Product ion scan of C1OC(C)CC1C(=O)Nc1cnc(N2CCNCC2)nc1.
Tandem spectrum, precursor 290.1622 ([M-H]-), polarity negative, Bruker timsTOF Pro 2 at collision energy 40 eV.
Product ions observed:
+++ [over 30%]: 178.110
++ [5 to 30%]: 81.035,99.044,108.046,134.057,134.061,246.135,290.161
+ [up to 5%]: 176.070,231.118
Ion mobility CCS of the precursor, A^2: 179.1
